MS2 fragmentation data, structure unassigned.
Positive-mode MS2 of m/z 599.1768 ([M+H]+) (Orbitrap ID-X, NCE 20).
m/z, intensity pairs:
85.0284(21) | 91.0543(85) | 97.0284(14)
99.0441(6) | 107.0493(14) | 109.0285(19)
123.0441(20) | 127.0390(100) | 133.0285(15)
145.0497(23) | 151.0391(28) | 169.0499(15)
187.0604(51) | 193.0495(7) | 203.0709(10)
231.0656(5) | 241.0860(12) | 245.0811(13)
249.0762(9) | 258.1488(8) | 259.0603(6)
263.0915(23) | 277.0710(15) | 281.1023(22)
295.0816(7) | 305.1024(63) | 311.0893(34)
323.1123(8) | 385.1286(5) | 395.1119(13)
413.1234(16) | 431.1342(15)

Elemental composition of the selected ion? C30H31O13+. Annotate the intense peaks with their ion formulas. 305.1024 C16H17O6+; 281.1023 C14H17O6+; 263.0915 C14H15O5+; 187.0604 C8H11O5+; 151.0391 C8H7O3+; 145.0497 C6H9O4+; 127.0390 C6H7O3+; 91.0543 C7H7+. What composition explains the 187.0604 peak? C8H11O5+. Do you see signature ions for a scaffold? 91.0543 = benzyl/tropylium. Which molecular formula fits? C30H30O13. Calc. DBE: 16. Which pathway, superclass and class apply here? Shikimates and Phenylpropanoids; Phenylethanoids (C6-C2). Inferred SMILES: O=C1C=CC(O)(CC(=O)OCC2OC(OC(=O)CC3(O)C=CC(=O)C=C3)C(OC(=O)Cc3ccccc3)C(O)C2O)C=C1. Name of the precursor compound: Jacaglabroside b.
